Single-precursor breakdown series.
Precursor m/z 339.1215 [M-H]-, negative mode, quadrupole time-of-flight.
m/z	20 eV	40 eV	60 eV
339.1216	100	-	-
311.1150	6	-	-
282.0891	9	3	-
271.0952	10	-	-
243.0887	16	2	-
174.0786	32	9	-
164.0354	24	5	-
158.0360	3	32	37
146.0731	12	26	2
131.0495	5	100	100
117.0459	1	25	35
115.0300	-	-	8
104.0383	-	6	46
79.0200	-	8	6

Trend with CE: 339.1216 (C16H15N6O3-) dominant early, 131.0495 (C9H7O-) dominant late.
FORMULA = C16H16N6O3
SMILES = CC(NC(=O)c1ccco1)C(=O)Nc1cccc(-c2nnnn2C)c1
